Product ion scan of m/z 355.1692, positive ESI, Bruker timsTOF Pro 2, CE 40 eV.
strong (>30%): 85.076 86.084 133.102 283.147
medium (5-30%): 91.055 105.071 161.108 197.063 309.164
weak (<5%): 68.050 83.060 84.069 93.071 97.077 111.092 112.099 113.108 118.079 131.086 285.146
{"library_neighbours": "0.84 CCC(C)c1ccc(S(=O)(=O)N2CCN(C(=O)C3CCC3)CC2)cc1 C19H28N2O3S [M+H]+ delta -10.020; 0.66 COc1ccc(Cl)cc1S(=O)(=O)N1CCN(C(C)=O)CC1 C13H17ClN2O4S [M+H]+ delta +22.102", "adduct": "[M+H]+", "candidate_formulas": "C10H26N8O2S2 (-0.3 ppm), C17H26N2O4S (+1.7 ppm), C13H25F2N4O3P (-3.7 ppm); 62 CHNOPSFCl formulas within 10 ppm", "formula": "C17H26N2O4S", "rdbe": "6", "smiles": "CCC(C)c1ccc(S(=O)(=O)N2CCN(C(=O)C(C)O)CC2)cc1", "name": "1-{4-[4-(butan-2-yl)benzenesulfonyl]piperazin-1-yl}-2-hydroxypropan-1-one"}
